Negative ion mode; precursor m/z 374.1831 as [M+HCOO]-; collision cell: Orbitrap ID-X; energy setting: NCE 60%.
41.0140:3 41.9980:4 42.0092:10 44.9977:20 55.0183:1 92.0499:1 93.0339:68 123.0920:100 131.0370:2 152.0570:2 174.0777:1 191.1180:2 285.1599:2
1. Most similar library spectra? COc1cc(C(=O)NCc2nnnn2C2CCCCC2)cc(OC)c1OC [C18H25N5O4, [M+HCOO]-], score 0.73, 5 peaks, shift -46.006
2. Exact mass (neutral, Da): 329.1852
3. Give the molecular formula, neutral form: C17H23N5O2
4. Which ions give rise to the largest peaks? 93.0339 C6H5O-; 41.9980 CNO-
5. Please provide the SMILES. CC(Oc1ccccc1)C(=O)NCc1nnnn1C1CCCCC1
